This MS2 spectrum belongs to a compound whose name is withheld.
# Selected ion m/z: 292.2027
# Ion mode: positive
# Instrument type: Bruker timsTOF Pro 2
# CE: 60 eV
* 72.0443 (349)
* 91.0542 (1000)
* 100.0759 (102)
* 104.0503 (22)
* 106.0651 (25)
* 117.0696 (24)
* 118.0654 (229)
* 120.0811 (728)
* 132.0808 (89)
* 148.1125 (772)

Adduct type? [M+H]+
Which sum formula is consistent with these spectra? C16H25N3O2
Translate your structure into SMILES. CCN(C)C(C(=O)NCCC(=O)N(C)C)c1ccccc1
